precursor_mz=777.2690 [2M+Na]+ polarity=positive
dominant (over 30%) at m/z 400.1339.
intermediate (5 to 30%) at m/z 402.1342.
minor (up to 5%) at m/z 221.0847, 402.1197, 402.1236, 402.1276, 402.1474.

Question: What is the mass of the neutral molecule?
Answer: 377.1409
Question: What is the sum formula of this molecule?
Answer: C18H23N3O4S
Question: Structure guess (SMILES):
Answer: CN(Cc1cn2c(n1)CCCC2)S(=O)(=O)c1ccc2c(c1)OCCCO2
Question: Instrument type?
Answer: Bruker timsTOF Pro 2
Question: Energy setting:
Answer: 40 eV
Question: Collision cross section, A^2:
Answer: 285.8
